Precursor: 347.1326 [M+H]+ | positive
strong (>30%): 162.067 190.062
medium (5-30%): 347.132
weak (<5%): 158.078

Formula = C17H16F2N4O2
Rdbe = 11
Smiles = c12ccnn1c(=O)c(CC(=O)NCCc1cc(F)cc(F)c1)c(C)[nH]2
Instrument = Bruker timsTOF Pro 2
Collision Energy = 20 eV
Ccs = 167.4
